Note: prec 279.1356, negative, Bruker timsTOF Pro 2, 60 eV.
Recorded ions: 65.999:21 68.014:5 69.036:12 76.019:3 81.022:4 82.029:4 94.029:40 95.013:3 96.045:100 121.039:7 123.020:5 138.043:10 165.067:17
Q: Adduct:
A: [M-H]-
Q: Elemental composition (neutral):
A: C14H20N2O4
Q: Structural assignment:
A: Cc1noc(C)c1C(=O)N1C(C)CCC(C(=O)O)C1C
